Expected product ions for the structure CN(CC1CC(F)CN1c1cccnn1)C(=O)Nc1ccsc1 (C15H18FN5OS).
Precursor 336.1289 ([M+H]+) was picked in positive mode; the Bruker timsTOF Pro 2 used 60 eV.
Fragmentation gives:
* 160.088;100
* 180.094;61 "C9H11FN3+"
* 158.072;9
* 132.056;8
* 80.049;8 "C5H6N+"
* 120.056;7
* 134.072;5 "C7H8N3+"
* 126.001;4 "C5H4NOS+"
* 108.056;4 "C5H6N3+"
* 133.076;4 "C8H9N2+"
* 81.045;4 "C4H5N2+"
* 157.065;3
* 119.061;3 "C7H7N2+"
* 96.081;3 "C6H10N+"
* 98.006;2 "C4H4NS+"
* 94.065;2 "C6H8N+"
* 131.060;2 "C8H7N2+"
* 82.065;2 "C5H8N+"
* 93.045;2 "C5H5N2+"
CCS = 176.9
